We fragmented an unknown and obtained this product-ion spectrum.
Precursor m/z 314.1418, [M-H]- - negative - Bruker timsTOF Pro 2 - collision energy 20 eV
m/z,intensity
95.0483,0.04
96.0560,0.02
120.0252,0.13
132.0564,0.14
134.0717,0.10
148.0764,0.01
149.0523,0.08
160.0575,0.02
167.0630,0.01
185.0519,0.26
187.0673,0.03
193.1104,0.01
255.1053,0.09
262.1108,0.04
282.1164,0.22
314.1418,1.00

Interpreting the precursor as [M-H]- gives M = 314.1418 + 1.0073, i.e. 315.1491 Da.
Got 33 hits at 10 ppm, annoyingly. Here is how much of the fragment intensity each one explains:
C16H18FN5O -1.5 ppm, 100%
C11H21N7O2S +4.2 ppm, 99%
C15H25NO4S -4.3 ppm, 76%
C14H23FN3O2P -6.7 ppm, 76%
Fragments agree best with C16H18FN5O, which has 10 rings plus double bonds and a -1.5 ppm error.
Formulas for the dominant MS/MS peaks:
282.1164 C15H13FN5-, loss of methanol (CH4O)
255.1053 C14H12FN4-, loss of C2H5NO
185.0519 C11H6FN2-, loss of C5H11N3O
149.0523 C8H6FN2-, loss of C8H11N3O
134.0717 C7H8N3-, loss of C9H9FN2O
132.0564 C7H6N3-, loss of C9H11FN2O
120.0252 C7H3FN-, loss of C9H14N4O
Portions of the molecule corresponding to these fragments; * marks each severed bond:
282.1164 *C1CC(c2nc(C)n[nH]2)N(Cc2ccc(C#N)c(F)c2)C1
255.1053 *c1ccc(CN2CC(*)CC2c2nc(C)n[nH]2)cc1F
149.0523 *N(*)Cc1ccc(C#N)c(F)c1
120.0252 *c1ccc(C#N)c(F)c1
These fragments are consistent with 2-fluoro-4-{[(2S,4R)-4-methoxy-2-(3-methyl-1H-1,2,4-triazol-5-yl)pyrrolidin-1-yl]methyl}benzonitrile, C16H18FN5O (COC1CC(c2nc(C)n[nH]2)N(Cc2ccc(C#N)c(F)c2)C1).
